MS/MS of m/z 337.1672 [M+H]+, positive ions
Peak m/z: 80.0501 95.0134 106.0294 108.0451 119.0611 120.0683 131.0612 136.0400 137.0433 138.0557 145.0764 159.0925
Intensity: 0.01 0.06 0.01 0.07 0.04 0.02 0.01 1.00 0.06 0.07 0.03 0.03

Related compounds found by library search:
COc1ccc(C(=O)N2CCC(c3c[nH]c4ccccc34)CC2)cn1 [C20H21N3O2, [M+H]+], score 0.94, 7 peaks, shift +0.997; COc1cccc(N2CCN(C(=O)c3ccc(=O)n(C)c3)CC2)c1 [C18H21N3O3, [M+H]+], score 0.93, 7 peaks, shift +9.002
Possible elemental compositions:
C14H23F3N4S (+1.1 ppm), C19H20N4O2 (+3.9 ppm), C16H21F5N2 (-7.6 ppm), C12H25FN6S2 (+9.8 ppm); 41 CHNOPSFCl formulas within 10 ppm
Which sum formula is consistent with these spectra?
C19H20N4O2
For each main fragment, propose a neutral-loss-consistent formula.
138.0557 C7H8NO2+; 136.0400 C7H6NO2+; 108.0451 C6H6NO+
Unsaturation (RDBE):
12
Any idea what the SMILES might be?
COc1ccc(C(=O)N2CCC(c3c[nH]c4ncccc34)CC2)cn1
Instrument:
Bruker timsTOF Pro 2
Collision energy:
40 eV
